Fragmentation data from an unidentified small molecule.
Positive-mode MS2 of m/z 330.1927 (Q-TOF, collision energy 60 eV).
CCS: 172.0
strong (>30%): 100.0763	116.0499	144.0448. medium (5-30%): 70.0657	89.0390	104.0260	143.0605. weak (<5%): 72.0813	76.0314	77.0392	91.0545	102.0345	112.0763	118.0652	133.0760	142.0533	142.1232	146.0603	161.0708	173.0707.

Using [M+H]+, the arithmetic 330.1927 - 1.0073 gives 329.1854 Da for M.
Filtering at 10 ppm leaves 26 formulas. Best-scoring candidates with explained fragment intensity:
C17H23N5O2 +0.8 ppm, 100%
C14H24FN5O3 -2.7 ppm, 37%
C15H22F3N5 +8.2 ppm, 55%
C14H27N5O2S -9.5 ppm, 45%
Formula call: C17H23N5O2 | +0.8 ppm | RDBE 9
Key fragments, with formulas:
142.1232 C8H16NO+, loss of C9H8N4O
118.0652 C8H8N+, loss of C9H16N4O2
116.0499 C8H6N+, loss of C9H18N4O2
102.0345 C7H4N+, loss of C10H20N4O2
100.0763 C5H10NO+, loss of C12H14N4O; methylene-morpholinium
89.0390 C7H5+, loss of C10H19N5O2
70.0657 C4H8N+, loss of C13H16N4O2
Taken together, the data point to N-[2-methyl-3-(morpholin-4-yl)propyl]-2-(1H-1,2,3-triazol-1-yl)benzamide (C17H23N5O2; CC(CNC(=O)c1ccccc1-n1ccnn1)CN1CCOCC1).
